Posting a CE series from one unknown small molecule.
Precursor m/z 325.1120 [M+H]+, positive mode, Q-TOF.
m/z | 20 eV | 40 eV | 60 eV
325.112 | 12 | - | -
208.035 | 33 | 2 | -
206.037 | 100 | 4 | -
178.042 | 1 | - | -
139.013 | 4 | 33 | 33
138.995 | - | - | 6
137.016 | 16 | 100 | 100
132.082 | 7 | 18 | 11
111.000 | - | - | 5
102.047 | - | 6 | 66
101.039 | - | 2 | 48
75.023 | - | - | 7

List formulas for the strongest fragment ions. 132.082 C6H11FNO+. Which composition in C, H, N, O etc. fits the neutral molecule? C16H18ClFN2O2. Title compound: [(2S,4S)-1-{[5-(4-chlorophenyl)-4-methyl-1,3-oxazol-2-yl]methyl}-4-fluoropyrrolidin-2-yl]methanol. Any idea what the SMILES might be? Cc1nc(CN2CC(F)CC2CO)oc1-c1ccc(Cl)cc1.
